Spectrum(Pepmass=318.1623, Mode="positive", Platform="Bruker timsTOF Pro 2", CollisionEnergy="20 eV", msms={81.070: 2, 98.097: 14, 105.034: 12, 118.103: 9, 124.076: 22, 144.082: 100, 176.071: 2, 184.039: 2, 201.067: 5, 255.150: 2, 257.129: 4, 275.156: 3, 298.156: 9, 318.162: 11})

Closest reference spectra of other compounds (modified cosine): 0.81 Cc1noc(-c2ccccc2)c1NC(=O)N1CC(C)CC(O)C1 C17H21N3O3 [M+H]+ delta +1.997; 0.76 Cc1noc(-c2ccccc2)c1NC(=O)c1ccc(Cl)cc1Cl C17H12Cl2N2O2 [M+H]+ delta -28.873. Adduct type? [M+H]+. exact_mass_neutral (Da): 317.1540. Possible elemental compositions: C18H24NO2P (+1.8 ppm), C17H20FN3O2 (+3.4 ppm), C14H24ClF4N (+5.3 ppm); 31 CHNOPSFCl formulas within 10 ppm. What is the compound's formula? C17H20FN3O2. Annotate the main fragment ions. 144.082 C7H11FNO+; 124.076 C7H10NO+; 118.103 C6H13FN+; 105.034 C7H5O+; 98.097 C6H12N+. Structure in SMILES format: Cc1noc(-c2ccccc2)c1NC(=O)N1CCCC(C)(F)C1.
